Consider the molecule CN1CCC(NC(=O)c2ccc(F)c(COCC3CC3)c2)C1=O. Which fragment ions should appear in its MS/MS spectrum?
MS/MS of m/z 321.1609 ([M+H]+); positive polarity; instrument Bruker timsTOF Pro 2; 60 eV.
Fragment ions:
mz <- c(83.0295, 89.0388, 98.0606, 107.0297, 109.0450, 137.0401, 153.0351)
intensity <- c(23, 4, 2, 18, 100, 35, 10)
ann <- c(NA, "C7H5+", "C5H8NO+", "C7H4F+", "C7H6F+", "C8H6FO+", "C8H6FO2+")
